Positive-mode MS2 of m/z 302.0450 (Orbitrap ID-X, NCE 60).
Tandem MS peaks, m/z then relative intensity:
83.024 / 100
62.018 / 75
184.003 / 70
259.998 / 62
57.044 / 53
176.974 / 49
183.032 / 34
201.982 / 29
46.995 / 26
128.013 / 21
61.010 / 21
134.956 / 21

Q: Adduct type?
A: [M+H]+
Q: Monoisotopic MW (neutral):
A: 301.0385
Q: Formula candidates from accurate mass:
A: C16H9F2NOS (+1.4 ppm), C12H13Cl2N3O2 (-2.5 ppm), C13H8ClN5O2 (+3.6 ppm), C8H13F2N3O3S2 (+3.6 ppm); 26 CHNOPSFCl formulas within 5 ppm
Q: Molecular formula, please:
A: C12H13Cl2N3O2
Q: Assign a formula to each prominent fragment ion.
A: 259.998 C9H8Cl2N3O2+, 83.024 C3H3N2O+
Q: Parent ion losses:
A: C3H6 (propene) to 259.998
Q: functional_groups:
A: benzene ring; aryl chloride
Q: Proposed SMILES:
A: Cc1n[nH]c(=O)n1-c1cc(OC(C)C)c(Cl)cc1Cl
